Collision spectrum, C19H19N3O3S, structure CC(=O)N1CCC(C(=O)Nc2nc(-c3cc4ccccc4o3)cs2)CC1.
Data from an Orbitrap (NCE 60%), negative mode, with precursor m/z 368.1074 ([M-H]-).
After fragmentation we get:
BEGIN PEAKS
41.014 / 4
57.975 / 22
70.983 / 7
71.991 / 17
152.082 / 43
173.006 / 11
181.040 / 4
182.048 / 5
194.093 / 100
214.020 / 59 = C11H6N2OS-
215.028 / 33 = C11H7N2OS-
END PEAKS
